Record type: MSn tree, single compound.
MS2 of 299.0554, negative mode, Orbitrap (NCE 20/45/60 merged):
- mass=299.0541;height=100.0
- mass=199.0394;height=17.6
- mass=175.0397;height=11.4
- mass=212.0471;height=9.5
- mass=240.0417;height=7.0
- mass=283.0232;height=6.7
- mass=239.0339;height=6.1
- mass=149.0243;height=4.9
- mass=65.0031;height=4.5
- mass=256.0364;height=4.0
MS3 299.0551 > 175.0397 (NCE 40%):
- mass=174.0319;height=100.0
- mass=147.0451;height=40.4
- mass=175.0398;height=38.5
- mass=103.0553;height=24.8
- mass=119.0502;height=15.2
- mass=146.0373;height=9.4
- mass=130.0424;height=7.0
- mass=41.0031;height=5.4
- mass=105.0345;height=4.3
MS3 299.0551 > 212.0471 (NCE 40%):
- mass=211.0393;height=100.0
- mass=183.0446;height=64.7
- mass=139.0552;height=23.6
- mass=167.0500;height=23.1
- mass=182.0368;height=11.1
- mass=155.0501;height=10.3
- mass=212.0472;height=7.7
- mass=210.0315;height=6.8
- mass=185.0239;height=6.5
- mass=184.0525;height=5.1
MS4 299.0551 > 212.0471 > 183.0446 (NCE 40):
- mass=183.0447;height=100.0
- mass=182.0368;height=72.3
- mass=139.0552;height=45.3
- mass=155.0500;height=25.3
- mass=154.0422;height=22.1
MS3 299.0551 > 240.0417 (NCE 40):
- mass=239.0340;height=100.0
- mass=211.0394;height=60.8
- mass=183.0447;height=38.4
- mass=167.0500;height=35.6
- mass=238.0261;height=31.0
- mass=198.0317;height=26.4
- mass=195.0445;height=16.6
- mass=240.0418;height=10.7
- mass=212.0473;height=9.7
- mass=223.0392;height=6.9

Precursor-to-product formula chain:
C16H11O6- -(C6H4O3)-> C10H7O3-
C16H11O6- -(C2H3O2)-> C14H8O4-
1. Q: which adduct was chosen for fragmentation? [M-H]-
2. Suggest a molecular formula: C16H12O6
3. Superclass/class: Phenylpropanoids and polyketides > Isoflavonoids > Isoflav-2-enes
4. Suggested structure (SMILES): COc1cc(O)cc2occ(-c3ccc(O)cc3O)c(=O)c12
5. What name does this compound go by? Barpisoflavone A
6. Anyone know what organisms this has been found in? Phaseolus coccineus, Lupinus luteus
